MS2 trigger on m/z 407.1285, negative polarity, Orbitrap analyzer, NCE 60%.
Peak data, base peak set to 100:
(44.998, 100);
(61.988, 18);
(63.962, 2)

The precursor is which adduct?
[M+HCOO]-
Suggest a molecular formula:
C18H22N2O4S
What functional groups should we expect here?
amide, sulfone, benzene ring
Annotated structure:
CC(=O)N1CC2(C1)C(C(=O)N1CCc3ccccc3C1)CCS2(=O)=O
